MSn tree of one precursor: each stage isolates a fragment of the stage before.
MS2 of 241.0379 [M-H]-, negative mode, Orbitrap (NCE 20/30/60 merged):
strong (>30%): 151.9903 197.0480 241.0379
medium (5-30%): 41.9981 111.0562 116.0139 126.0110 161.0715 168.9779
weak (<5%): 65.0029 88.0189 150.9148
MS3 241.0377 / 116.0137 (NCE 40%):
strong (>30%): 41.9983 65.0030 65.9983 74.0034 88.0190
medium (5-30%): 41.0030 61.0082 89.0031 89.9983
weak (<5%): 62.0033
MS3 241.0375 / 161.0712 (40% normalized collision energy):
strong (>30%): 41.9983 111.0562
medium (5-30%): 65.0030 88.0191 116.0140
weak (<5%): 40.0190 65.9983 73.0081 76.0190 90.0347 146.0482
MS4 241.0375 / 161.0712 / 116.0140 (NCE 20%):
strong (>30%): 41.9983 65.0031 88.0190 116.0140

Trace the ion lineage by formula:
C10H10ClN2O3-, minus C3H8ClNO2 gives C7H2NO-
C10H10ClN2O3-, minus CHClO2 gives C9H9N2O-, minus C2H7N gives C7H2NO-
Which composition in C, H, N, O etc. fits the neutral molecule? C10H11ClN2O3
Record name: 2-chloro-4-[(dimethylcarbamoyl)amino]benzoic acid
Predicted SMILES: c1c(NC(=O)N(C)C)ccc(C(=O)O)c1Cl
